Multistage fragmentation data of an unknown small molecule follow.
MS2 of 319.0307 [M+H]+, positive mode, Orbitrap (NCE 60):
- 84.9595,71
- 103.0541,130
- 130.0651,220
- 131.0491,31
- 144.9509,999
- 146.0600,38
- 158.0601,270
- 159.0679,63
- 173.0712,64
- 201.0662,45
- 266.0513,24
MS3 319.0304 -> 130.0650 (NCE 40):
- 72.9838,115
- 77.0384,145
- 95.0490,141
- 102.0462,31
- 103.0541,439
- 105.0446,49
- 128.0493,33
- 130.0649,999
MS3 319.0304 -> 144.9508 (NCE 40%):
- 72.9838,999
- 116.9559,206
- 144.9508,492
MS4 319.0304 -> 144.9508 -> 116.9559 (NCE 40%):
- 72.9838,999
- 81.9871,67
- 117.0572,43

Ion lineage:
C15H12ClN2O2S+ -(C6H4ClNO2S)-> C9H8N+
C15H12ClN2O2S+ -(C10H10N2O)-> C5H2ClOS+ -(CO)-> C4H2ClS+
{"formula": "C15H11ClN2O2S", "smiles": "O=C(NCc1cncc(-c2ccoc2)c1)c1ccc(Cl)s1"}
